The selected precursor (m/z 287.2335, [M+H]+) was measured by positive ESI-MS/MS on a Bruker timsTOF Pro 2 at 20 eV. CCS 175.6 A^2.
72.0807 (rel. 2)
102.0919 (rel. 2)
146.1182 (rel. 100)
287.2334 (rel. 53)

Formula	C15H30N2O3
Smiles	COCC(O)CN(C)C(C)C(=O)NC1CCC(C)CC1
